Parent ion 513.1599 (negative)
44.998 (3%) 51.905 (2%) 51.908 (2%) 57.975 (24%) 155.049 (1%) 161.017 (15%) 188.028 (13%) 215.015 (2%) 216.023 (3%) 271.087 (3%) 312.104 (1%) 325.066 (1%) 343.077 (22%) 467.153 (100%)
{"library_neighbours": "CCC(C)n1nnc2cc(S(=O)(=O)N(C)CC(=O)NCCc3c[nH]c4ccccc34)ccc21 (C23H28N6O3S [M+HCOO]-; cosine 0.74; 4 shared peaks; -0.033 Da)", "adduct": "[M+HCOO]-", "neutral_mass": "468.1620", "candidate_formulas": "C27H24N4O2S (-0.6 ppm), C16H35ClFN2O6PS (-1.9 ppm), C18H33ClN4O4S2 (-3.2 ppm), C16H33Cl2F2N4O3P (-3.9 ppm); 159 CHNOPSFCl formulas within 5 ppm", "formula": "C27H24N4O2S", "smiles": "O=C(Nc1ccccc1-c1cn2c(CN3CCC(O)C3)csc2n1)c1ccc2ccccc2c1", "instrument": "Orbitrap ID-X", "collision_energy": "NCE 15/20/60 merged"}
